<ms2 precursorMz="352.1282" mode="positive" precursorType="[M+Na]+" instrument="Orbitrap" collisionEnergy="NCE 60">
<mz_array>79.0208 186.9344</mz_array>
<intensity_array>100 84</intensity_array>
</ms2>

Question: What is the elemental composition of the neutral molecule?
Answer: C18H15N7
